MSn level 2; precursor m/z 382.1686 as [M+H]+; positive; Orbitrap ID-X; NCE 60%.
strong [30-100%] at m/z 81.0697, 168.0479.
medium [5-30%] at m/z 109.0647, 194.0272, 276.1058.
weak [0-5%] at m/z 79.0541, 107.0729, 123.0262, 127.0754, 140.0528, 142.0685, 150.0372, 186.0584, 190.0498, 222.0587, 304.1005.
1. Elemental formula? C19H27NO5S
2. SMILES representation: CCc1c(C)sc(NC(=O)C2CCCCC2C(=O)O)c1C(=O)OC(C)C
